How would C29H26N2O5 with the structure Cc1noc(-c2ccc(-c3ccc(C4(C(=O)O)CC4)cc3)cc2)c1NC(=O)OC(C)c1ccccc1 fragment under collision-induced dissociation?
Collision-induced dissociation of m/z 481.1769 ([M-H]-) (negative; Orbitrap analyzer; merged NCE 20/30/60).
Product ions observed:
**mid-size peaks [5-30%]** 121.0655 [C8H9O-], 246.0915 [C17H12NO-], 288.1259, 291.0889 [C18H13NO3-], 299.0812 [C19H11N2O2-], 300.0893, 313.0970 [C20H13N2O2-], 316.1204, 359.1023 [C21H15N2O4-], 481.1758 [C29H25N2O5-]
**big peaks [>30%]** 314.1049, 315.1127 [C20H15N2O2-]
